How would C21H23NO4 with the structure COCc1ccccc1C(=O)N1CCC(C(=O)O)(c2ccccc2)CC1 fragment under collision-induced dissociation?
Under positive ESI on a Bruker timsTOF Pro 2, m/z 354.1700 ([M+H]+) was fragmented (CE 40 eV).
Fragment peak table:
#Peak m/z	Int.	Ion
119.050	100	C8H7O+
322.144	93	C20H20NO3+
149.061	74	C9H9O2+
146.061	62	C9H8NO+
91.055	32	C7H7+
278.154	10	C19H20NO+
276.140	8	C19H18NO+
158.097	8	C11H12N+
143.086	7	C11H11+
128.063	4	C10H8+
204.103	3	C12H14NO2+
134.061	3	C8H8NO+
135.045	3	C8H7O2+
117.070	2	C9H9+
171.081	2	C12H11O+
CCS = 184.6
